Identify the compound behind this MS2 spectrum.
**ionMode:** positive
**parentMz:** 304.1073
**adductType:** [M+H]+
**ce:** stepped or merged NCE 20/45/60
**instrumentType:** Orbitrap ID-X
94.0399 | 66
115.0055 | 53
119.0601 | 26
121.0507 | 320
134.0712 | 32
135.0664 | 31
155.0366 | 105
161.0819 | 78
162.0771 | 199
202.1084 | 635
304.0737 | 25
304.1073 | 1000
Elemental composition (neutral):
C13H14ClN7
In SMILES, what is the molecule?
Cc1nnc2c(N3CC(Cn4cc(Cl)cn4)C3)nccn12
